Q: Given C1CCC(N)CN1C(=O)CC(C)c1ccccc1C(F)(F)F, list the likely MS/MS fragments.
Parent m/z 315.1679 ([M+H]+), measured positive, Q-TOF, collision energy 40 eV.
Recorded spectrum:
tall [over 30%]:
84.082, 153.051, 159.042, 173.058
medium [5 to 30%]:
82.029, 126.092, 129.071, 133.048, 162.072, 172.078, 173.021, 255.158
CCS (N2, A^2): 166.0
